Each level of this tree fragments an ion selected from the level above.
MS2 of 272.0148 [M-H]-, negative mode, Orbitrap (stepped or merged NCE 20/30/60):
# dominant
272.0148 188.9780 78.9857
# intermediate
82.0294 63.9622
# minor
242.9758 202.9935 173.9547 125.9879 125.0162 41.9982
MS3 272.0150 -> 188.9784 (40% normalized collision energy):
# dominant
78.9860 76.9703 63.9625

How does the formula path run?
C11H11ClNO3S- -(C4H5NO)-> C7H6ClO2S-
Which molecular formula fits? C11H12ClNO3S
Structure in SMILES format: CS(=O)(=O)c1cc(C(=O)NC2CC2)ccc1Cl
Name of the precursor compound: 4-chloro-N-cyclopropyl-3-methanesulfonylbenzamide
